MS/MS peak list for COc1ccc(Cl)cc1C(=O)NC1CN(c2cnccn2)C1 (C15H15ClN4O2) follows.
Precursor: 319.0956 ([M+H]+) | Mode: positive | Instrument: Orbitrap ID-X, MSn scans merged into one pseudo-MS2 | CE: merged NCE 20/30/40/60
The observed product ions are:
(52.018,8%) C3H2N+;(53.039,12%);(63.023,15%);(75.023,9%) C6H3+;(80.049,12%);(81.045,7%) C4H5N2+;(107.060,28%) C6H7N2+;(108.055,15%) C5H6N3+;(125.987,29%) C6H3ClO+;(129.010,7%) C6H6ClO+;(134.071,100%) C7H8N3+;(139.006,11%);(152.082,7%);(169.005,54%) C8H6ClO2+;(319.095,76%) C15H16ClN4O2+
